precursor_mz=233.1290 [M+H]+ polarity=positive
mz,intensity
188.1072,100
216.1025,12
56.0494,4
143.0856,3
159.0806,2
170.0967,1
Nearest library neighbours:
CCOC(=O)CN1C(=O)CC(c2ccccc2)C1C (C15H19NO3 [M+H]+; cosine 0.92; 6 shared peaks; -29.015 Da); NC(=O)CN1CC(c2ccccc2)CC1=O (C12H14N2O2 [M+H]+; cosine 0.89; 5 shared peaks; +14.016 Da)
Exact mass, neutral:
232.1212
Candidate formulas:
C13H16N2O2 (+2.4 ppm), C10H17FN2O3 (-2.6 ppm), C11H21O3P (-4.8 ppm); 4 CHNOPSFCl formulas within 5 ppm
What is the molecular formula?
C13H16N2O2
Interpreted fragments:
216.1025 C13H14NO2+; 188.1072 C12H14NO+; 56.0494 C3H6N+
Enter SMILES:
CC1C(c2ccccc2)CC(=O)N1CC(N)=O
Identify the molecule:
E1R
Which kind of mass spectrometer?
Orbitrap ID-X
Collision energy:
20% (normalized)
